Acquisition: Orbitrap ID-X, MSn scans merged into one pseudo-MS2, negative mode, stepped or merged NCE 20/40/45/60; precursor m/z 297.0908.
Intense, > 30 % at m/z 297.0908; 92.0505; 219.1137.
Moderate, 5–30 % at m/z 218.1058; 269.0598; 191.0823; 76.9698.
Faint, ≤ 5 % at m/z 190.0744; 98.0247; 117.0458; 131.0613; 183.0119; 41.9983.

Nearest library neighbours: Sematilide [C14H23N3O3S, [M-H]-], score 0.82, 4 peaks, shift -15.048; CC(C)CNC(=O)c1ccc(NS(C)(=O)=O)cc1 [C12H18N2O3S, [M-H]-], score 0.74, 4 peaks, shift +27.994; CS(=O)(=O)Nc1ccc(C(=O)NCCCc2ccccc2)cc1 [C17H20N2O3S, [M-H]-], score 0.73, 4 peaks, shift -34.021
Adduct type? [M-H]-
Neutral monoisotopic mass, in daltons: 298.0987
Candidate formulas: C14H11FN6O (+0.8 ppm), C13H18N2O4S (-2.2 ppm), C14H19O5P (+3.6 ppm); 21 CHNOPSFCl formulas within 5 ppm
What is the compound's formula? C13H18N2O4S
Major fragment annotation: 269.0598 C11H13N2O4S-, 219.1137 C12H15N2O2-, 218.1058 C12H14N2O2-, 191.0823 C10H11N2O2-, 190.0744 C10H10N2O2-, 98.0247 C4H4NO2-, 92.0505 C6H6N-, 76.9698 CHO2S-
Proposed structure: CS(=O)(=O)Nc1ccc(C(=O)NCC2(O)CCC2)cc1
